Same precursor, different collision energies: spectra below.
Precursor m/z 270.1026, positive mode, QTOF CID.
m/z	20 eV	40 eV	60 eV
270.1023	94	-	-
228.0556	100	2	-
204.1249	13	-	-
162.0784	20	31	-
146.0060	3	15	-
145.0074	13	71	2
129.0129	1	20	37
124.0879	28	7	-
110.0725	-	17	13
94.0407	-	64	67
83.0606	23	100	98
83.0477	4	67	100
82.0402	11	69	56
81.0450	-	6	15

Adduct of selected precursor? [M+H]+
What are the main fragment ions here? 228.0556 C7H10N5O2S+, 145.0074 C4H5N2O2S+, 129.0129 C4H5N2OS+, 124.0879 C6H10N3+, 110.0725 C5H8N3+, 83.0606 C4H7N2+, 82.0402 C3H4N3+, 81.0450 C4H5N2+
What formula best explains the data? C10H15N5O2S
Resolved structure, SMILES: CC(C)n1ccc(NS(=O)(=O)c2cnn(C)c2)n1
